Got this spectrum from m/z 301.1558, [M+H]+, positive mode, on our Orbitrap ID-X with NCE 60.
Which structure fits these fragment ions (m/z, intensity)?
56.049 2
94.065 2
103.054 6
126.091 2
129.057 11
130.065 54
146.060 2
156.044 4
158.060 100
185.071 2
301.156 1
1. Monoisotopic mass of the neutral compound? 300.1474
2. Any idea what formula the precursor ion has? C17H21N2O3+
3. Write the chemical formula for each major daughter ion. 158.060 C10H8NO+, 156.044 C10H6NO+, 130.065 C9H8N+, 129.057 C9H7N+
4. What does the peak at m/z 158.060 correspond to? C10H8NO+
5. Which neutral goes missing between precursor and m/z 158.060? C7H13NO2
6. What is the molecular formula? C17H20N2O3
7. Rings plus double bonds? 9
8. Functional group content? amide; alcohol; methoxy; benzene ring; pyridine; piperidine
9. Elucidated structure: COCC1(O)CCN(C(=O)c2cccc3cnccc23)CC1
